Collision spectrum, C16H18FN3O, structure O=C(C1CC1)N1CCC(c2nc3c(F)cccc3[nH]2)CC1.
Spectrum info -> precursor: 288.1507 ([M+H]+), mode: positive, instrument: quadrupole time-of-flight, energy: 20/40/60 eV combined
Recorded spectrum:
# above 30% of base peak
220.1249 [C12H15FN3+], 288.1511 [C16H19FN3O+]
# 5-30%
69.0339 [C4H5O+], 82.0655 [C5H8N+], 125.0516, 137.0517 [C7H6FN2+], 203.0987 [C12H12FN2+], 218.1088 [C12H13FN3+]
# below 5%
94.0657, 149.0520 [C8H6FN2+], 174.0596 [C10H7FN2+], 175.0669 [C10H8FN2+], 177.0829 [C10H10FN2+], 187.0674 [C11H8FN2+], 188.0745 [C11H9FN2+], 246.1042 [C13H13FN3O+]
Collision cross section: 163.3
